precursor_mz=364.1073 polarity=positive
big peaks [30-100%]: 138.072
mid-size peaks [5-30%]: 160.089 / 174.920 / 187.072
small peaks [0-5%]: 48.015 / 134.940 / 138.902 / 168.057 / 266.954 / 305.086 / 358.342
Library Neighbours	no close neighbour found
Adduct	[M+Na]+
Candidate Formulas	C13H19F4N3OS (-1.2 ppm), C18H16FN3O3 (+1.5 ppm), C11H24N3O5PS (+1.9 ppm), C16H21FNO4P (-3.4 ppm), C14H20F4NO2P (+3.8 ppm); 65 CHNOPSFCl formulas within 10 ppm
Formula	C18H16FN3O3
Groups	aniline nitrogen, benzene ring, aryl fluoride
Smiles	Cc1cc(NCc2noc(C3COc4ccccc4O3)n2)ccc1F
Instrument	Bruker timsTOF Pro 2
Collision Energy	40 eV
Ccs	240.8
